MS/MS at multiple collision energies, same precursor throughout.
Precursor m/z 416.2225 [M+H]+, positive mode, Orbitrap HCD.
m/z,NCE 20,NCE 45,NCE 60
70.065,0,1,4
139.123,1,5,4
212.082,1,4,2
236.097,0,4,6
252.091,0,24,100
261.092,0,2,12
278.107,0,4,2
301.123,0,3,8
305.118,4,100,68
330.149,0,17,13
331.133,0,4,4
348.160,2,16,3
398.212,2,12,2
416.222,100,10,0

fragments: 398.212 C20H28N7S+; 348.160 C15H22N7OS+; 330.149 C15H20N7S+; 305.118 C13H17N6OS+; 261.092 C11H13N6S+
formula: C20H29N7OS
smiles: Cn1cc2c(N3CCSCC3)nc(C(=O)N3CCN(C4CCCC4)CC3)nc2n1
name: 4-[6-(4-CYCLOPENTYLPIPERAZINE-1-CARBONYL)-2-METHYL-2H-PYRAZOLO[3,4-D]PYRIMIDIN-4-YL]THIOMORPHOLINE
